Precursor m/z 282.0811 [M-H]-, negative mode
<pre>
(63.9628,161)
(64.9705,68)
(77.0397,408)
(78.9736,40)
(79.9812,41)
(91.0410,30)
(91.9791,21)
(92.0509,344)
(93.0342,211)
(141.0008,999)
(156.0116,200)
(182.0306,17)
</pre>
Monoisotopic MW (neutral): 283.0878. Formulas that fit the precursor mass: C12H15FN3O2P (-0.8 ppm), C13H17NO4S (+1.9 ppm), C8H12F3N5O3 (-3.0 ppm), C15H19Cl2N (-3.8 ppm); 27 CHNOPSFCl formulas within 10 ppm. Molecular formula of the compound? C13H17NO4S. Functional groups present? carboxylic acid; sulfonamide; benzene ring; piperidine. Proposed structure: O=C(O)CC1CCCCN1S(=O)(=O)c1ccccc1. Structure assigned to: 2-[1-(benzenesulfonyl)piperidin-2-yl]acetic acid. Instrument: Bruker timsTOF Pro 2. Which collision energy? 60 eV. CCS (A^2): 229.7.
